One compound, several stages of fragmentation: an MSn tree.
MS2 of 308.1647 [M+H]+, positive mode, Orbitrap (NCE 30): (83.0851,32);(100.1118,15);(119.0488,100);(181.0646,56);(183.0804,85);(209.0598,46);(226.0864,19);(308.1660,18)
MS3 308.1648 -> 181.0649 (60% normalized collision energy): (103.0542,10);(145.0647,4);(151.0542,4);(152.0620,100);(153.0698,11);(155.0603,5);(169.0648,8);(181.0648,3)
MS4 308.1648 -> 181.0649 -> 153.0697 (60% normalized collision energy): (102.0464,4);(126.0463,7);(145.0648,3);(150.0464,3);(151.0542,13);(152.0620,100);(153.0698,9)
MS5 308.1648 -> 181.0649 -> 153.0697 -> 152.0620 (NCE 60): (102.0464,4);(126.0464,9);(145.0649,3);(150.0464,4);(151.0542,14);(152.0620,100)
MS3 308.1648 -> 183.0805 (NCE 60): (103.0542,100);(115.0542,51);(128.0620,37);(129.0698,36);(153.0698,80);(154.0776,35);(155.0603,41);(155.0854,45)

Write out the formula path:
C20H22NO2+ -(C7H13NO)-> C13H9O+ -(CO)-> C12H9+ -(H)-> C12H8+
C20H22NO2+ -(C7H11NO)-> C13H11O+
1. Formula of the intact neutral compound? C20H21NO2
2. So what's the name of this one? N-cyclohexyl-2-naphtho[2,1-b]furan-1-ylacetamide
3. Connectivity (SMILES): O=C(Cc1coc2ccc3ccccc3c12)NC1CCCCC1
